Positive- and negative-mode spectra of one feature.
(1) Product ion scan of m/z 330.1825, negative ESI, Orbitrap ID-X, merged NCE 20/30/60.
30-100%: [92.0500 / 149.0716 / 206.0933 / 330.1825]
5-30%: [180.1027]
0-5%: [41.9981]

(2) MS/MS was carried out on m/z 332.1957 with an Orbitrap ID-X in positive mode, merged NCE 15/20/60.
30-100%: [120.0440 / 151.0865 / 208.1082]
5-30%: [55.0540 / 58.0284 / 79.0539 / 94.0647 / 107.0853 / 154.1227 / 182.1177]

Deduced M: 331.1898 from 330.1825 as [M-H]-, 331.1884 from 332.1957 as [M+H]+.
{"formula": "C18H25N3O3", "fragments": "from the [M-H]- precursor, 206.0933 C10H12N3O2-; 180.1027 C10H14NO2-; 149.0716 C8H9N2O-; 92.0500 C6H6N-; 41.9981 CNO-", "smiles": "CNC(=O)c1ccc(NC(=O)CNC(=O)CCC2CCCC2)cc1"}
